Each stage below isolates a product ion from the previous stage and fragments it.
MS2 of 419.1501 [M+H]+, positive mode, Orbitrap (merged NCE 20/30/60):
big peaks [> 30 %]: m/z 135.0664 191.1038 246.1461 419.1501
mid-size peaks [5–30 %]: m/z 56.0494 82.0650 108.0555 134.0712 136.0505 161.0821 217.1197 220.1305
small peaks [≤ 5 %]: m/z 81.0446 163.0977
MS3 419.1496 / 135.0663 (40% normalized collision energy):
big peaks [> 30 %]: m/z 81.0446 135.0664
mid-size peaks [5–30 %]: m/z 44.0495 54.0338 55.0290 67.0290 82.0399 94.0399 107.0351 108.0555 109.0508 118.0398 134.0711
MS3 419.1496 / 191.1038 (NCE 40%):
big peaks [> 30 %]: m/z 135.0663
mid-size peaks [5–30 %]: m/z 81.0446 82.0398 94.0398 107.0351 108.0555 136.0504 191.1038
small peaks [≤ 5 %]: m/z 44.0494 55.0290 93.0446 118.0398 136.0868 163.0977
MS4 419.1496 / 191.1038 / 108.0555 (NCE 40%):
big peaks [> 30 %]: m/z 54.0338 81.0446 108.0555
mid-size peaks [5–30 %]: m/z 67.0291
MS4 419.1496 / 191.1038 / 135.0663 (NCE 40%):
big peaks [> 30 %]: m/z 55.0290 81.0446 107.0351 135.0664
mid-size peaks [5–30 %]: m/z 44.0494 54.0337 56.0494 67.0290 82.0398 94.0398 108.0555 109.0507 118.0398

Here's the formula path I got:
C18H21ClFN8O+, minus C10H10ClFN2O gives C8H11N6+, minus C2H4N2 gives C6H7N4+
- What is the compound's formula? C18H20ClFN8O
- Proposed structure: CCn1nnc2c(N3CCN(CC(=O)Nc4ccc(F)c(Cl)c4)CC3)ncnc21
